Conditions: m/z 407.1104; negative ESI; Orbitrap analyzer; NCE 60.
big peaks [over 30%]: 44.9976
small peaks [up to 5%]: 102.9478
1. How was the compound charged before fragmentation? [M+HCOO]-
2. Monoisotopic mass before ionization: 362.1125
3. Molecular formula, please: C16H16F2N6S
4. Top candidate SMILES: n1cc(N2CCN(c3cc(C(F)F)nc(SC)n3)CC2)ccc1C#N
